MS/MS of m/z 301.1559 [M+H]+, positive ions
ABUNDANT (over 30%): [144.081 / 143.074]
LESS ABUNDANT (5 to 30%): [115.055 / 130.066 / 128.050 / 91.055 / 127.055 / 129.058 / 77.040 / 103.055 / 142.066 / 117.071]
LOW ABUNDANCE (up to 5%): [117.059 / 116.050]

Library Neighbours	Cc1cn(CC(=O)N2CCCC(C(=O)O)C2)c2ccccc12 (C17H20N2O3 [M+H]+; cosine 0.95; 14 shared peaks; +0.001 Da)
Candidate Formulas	C14H21FN2O4 (+0.3 ppm), C17H20N2O3 (+4.1 ppm), C9H24N4O5S (+6.3 ppm), C14H21F5O (-8.8 ppm), C17H23ClF2 (+10.0 ppm); 32 CHNOPSFCl formulas within 10 ppm
Formula	C17H20N2O3
Fragments	144.081 C10H10N+; 143.074 C10H9N+; 130.066 C9H8N+; 128.050 C9H6N+; 115.055 C9H7+
Rdbe	9
Smiles	Cc1cn(CC(=O)N2CCC(C(=O)O)CC2)c2ccccc12
Instrument	Bruker timsTOF Pro 2
Collision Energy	60 eV
Ccs	172.4
